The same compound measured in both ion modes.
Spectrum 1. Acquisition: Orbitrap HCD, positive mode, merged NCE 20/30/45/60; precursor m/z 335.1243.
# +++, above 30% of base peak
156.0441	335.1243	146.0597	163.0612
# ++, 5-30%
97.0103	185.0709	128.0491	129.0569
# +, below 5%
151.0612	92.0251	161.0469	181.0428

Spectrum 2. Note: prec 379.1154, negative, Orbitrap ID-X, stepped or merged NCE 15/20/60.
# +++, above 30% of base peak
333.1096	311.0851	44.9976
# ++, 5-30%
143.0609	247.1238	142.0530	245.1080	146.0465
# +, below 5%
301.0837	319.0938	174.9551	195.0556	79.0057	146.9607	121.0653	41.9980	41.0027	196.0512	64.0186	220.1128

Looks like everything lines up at 334.1170 from 335.1243 as [M+H]+; 334.1172 from 379.1154 as [M+HCOO]- neutral.
{"formula": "C17H14N6O2", "fragments": "from the [M+H]+ precursor, 185.0709 C11H9N2O+, 163.0612 C7H7N4O+, 156.0441 C10H6NO+, 129.0569 C9H7N+, 128.0491 C9H6N+", "smiles": "COc1ccc2nnc(CNC(=O)c3ccc4ncccc4c3)n2n1"}
